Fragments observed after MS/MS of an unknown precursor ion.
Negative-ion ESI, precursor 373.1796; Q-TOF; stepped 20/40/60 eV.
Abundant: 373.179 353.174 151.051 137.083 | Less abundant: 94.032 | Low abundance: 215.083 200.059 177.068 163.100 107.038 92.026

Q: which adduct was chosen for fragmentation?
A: [M-H]-
Q: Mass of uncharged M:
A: 374.1867
Q: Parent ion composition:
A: C18H22FN6O2-
Q: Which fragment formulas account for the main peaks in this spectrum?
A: 353.174 C18H21N6O2-, 215.083 C12H11N2O2-, 151.051 C7H7N2O2-, 137.083 C6H9N4-
Q: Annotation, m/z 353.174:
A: C18H21N6O2-
Q: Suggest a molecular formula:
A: C18H23FN6O2
Q: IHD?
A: 10
Q: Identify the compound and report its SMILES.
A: CN(CC1CC(F)CN1c1ccnc(N(C)C)n1)C(=O)c1ncccc1O
